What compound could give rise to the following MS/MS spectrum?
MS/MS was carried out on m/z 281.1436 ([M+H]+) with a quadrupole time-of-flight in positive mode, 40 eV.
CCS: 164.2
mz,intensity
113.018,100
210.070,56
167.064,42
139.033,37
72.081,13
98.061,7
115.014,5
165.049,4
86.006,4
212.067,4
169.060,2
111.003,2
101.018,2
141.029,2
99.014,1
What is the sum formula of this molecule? C13H20N4OS. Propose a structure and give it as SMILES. CN(C(=O)NC1CCN(c2nccs2)CC1)C1CC1.
